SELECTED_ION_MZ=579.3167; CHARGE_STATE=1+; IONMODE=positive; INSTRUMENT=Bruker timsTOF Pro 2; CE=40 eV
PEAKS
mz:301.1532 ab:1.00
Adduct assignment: [2M+Na]+
Exact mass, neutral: 278.1630
Molecular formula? C15H22N2O3
Rings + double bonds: 6
